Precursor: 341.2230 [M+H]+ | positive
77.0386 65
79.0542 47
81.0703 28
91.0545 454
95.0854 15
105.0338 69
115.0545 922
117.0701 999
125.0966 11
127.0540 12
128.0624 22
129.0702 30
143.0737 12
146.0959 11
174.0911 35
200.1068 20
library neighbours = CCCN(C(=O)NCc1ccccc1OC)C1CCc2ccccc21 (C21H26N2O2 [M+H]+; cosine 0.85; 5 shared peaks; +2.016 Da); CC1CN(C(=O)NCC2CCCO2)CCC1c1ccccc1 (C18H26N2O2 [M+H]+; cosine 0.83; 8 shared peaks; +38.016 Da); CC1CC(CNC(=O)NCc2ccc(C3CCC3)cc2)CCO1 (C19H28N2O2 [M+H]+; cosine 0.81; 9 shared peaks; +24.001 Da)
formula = C21H28N2O2
fragments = 174.0911 C11H12NO+, 105.0338 C7H5O+, 91.0545 C7H7+, 79.0542 C6H7+, 77.0386 C6H5+
diagnostic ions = 77.0386 = phenyl
smiles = c1(-c2ccccc2)oc(C(C)NC2CCCC3OCCC23)nc1CC
instrument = Bruker timsTOF Pro 2
collision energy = 60 eV
ccs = 190.0
